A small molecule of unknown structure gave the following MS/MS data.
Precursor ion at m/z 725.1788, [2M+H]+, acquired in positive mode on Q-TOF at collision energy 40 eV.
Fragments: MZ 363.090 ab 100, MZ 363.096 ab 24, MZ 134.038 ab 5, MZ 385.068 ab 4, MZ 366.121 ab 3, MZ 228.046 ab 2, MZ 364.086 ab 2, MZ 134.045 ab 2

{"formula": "C16H15FN4O3S", "smiles": "CS(=O)(=O)N1CCc2c(ncn(Cc3ccc(F)cc3C#N)c2=O)C1"}
